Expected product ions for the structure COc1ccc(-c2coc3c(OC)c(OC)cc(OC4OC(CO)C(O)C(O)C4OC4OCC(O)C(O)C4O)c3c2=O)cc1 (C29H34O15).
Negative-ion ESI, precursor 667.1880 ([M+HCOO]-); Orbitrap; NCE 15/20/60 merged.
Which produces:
327.0851, 100 (C18H15O6-) / 297.0386, 97 / 269.0441, 10 / 282.0154, 5 / 293.0859, 4 (C11H17O9-) / 312.0621, 4 (C17H12O6-)
